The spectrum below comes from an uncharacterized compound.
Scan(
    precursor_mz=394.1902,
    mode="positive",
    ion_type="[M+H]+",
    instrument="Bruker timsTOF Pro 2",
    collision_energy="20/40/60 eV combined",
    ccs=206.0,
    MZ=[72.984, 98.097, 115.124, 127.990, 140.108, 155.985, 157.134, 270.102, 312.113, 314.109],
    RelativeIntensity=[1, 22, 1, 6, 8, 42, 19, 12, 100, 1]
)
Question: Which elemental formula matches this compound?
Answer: C20H28ClN3O3
Question: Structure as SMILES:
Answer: CC(=O)N1CCC(CNC(=O)c2cnc(OC3CCCCC3)c(Cl)c2)CC1
